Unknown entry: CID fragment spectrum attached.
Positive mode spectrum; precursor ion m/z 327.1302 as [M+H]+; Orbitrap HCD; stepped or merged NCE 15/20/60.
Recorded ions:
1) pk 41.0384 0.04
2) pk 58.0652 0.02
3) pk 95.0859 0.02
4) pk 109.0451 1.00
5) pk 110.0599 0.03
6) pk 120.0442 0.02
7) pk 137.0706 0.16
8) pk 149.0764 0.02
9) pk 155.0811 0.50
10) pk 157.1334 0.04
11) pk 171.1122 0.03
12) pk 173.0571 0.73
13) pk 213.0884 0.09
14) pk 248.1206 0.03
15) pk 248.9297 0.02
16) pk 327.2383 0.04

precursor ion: C16H18F3N2O2+
fragments: 173.0571 C9H8F3+, 155.0811 C7H11N2O2+, 137.0706 C7H9N2O+, 110.0599 C6H8NO+, 41.0384 C3H5+
formula: C16H17F3N2O2
smiles: O=C(NC(CC(F)(F)F)c1ccccc1)C1CC(C2CC2)=NO1
